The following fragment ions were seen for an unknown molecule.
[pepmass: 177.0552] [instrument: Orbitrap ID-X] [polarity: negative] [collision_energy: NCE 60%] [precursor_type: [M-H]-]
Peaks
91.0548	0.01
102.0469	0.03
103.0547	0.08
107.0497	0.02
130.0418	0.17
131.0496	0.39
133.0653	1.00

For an [M-H]- ion, the uncharged species has mass 177.0552 + 1.0073 = 178.0625 Da.
3 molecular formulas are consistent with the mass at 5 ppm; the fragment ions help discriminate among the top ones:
C8H12F2S -1.7 ppm, 1%
C5H11ClN4O +1.9 ppm, 0%
C10H10O3 -2.9 ppm, 100%
Only C10H10O3 explains m/z 133.0653, assigning it to C9H9O-; C8H12F2S does not.
Preferred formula C10H10O3 -- -2.9 ppm, RDBE 6, strongest fragment support.
Main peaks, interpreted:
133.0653 C9H9O-, loss of carbon dioxide (CO2)
131.0496 C9H7O-, loss of formic acid (or H2O + CO) (CH2O2)
130.0418 C9H6O-, loss of CH3O2
103.0547 C8H7-, loss of C2H2O3
Conclusion: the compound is O=C(O)C1CCc2cccc(O)c21, formula C10H10O3.
Note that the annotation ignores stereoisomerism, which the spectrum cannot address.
